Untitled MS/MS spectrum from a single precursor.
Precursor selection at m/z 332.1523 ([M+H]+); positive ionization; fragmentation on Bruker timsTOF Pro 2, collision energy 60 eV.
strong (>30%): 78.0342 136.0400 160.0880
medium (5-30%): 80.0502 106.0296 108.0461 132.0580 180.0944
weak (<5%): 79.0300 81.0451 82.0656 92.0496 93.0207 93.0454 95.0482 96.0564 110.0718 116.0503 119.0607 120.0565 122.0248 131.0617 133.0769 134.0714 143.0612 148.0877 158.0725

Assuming [M+H]+, subtracting the adduct gives 332.1523 - 1.0073 = 331.1450 Da for the neutral.
Elemental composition C16H18FN5O2 (+1.7 ppm, RDBE 10), picked from 46 formulas within 10 ppm.
Taking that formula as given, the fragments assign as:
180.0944 C9H11FN3+, loss of C7H8N2O2
136.0400 C7H6NO2+, loss of C9H13FN4
78.0342 C5H4N+, loss of C11H15FN4O2
Structure: COc1ncccc1C(=O)NCC1CC(F)CN1c1cccnn1 (C16H18FN5O2).
